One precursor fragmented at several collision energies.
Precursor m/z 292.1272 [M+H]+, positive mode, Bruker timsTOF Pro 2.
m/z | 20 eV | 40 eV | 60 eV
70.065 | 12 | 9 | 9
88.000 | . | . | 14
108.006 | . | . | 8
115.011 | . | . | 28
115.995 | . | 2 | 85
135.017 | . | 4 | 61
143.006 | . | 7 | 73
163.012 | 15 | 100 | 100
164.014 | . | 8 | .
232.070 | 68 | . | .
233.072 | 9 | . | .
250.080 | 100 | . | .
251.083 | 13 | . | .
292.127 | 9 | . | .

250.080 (C9H11F3N3O2+) rules the low-energy spectrum, and 163.012 (C5H2F3N2O+) rules the high-energy one.
- What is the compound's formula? C12H16F3N3O2
- Structure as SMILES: CC(C)OC1CC(NC(=O)c2nc[nH]c2C(F)(F)F)C1
